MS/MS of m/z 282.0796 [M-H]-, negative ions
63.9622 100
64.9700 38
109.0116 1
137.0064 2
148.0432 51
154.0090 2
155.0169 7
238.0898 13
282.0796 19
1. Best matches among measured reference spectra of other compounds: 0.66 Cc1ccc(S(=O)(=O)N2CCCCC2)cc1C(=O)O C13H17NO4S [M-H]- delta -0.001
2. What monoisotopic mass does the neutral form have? 283.0878
3. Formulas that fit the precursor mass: C7H18N5O3PS (+0.3 ppm), C14H18FNS2 (+1.4 ppm), C13H17NO4S (-3.4 ppm); 13 CHNOPSFCl formulas within 5 ppm
4. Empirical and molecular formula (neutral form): C13H17NO4S
5. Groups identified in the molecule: carboxylic acid; sulfonamide; benzene ring; piperidine
6. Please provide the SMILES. Cc1ccc(C(=O)O)cc1S(=O)(=O)N1CCCCC1
7. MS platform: Orbitrap ID-X, MSn scans merged into one pseudo-MS2
8. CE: NCE 20/30/40/60 merged
